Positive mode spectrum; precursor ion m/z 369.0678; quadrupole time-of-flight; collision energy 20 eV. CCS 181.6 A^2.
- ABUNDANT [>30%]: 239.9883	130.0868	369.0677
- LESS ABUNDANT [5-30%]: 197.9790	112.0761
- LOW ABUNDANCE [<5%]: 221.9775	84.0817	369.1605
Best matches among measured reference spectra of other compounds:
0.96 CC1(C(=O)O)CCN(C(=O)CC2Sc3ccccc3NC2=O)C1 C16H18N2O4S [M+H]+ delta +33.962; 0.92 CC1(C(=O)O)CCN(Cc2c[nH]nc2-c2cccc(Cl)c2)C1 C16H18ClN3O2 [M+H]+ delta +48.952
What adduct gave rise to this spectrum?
[M+H]+
Neutral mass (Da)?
368.0598
Candidate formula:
C16H17ClN2O4S
Formula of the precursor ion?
C16H18ClN2O4S+
Key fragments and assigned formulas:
239.9883 C10H7ClNO2S+; 197.9790 C8H5ClNOS+; 130.0868 C6H12NO2+
Q: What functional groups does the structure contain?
carboxylic acid, amide, lactam, thioether, benzene ring, piperidine, aryl chloride
Structure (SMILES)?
O=C(O)C1CCCN(C(=O)CC2Sc3ccc(Cl)cc3NC2=O)C1
Compound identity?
1-[2-(6-chloro-3-oxo-3,4-dihydro-2H-1,4-benzothiazin-2-yl)acetyl]piperidine-3-carboxylic acid
